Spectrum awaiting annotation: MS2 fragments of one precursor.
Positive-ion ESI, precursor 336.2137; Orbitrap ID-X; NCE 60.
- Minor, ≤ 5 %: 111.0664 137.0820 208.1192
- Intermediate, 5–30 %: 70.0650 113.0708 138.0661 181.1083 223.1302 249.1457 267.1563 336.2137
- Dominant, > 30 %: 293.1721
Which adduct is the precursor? [M+H]+
Best-fit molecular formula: C15H25N7O2
Structure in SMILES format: C1CN(c2nc(N3CCOCC3)nc(N3CCOCC3)n2)CCN1
